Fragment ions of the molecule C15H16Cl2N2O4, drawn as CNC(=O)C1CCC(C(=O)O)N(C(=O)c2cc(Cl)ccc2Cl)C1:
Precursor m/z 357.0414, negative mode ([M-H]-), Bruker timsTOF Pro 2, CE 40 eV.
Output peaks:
30-100%: 82.0656 [C5H8N-], 144.9629 [C6H3Cl2-], 179.0148, 192.0223 [C10H7ClNO-], 277.0737 [C14H14ClN2O2-]
5-30%: 110.0608 [C6H8NO-], 139.0894, 166.0037, 167.0814 [C8H11N2O2-], 184.0757, 191.0148, 202.0440, 218.0399, 219.0421, 220.0516 [C12H11ClNO-]
0-5%: 178.0050 [C9H5ClNO-]
